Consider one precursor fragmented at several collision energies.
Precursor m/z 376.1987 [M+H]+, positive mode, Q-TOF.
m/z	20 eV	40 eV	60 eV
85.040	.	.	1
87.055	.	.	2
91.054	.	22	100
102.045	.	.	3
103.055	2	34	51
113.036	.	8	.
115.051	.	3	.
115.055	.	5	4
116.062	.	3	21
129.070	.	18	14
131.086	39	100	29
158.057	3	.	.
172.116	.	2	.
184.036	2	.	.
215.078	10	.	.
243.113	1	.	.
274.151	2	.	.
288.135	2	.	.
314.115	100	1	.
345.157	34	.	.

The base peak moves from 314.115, C16H16N3O4+, at the lowest energy to 91.054, C7H7+, at the highest.
Which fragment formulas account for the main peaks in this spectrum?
345.157 C17H21N4O4+; 314.115 C16H16N3O4+; 215.078 C7H11N4O4+; 131.086 C10H11+; 129.070 C10H9+; 116.062 C9H8+; 103.055 C8H7+; 91.054 C7H7+
What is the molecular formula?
C18H25N5O4
Annotated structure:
CNC(=O)NC(=O)CN(CC(=O)NC(=O)NC)CC1(c2ccccc2)CC1
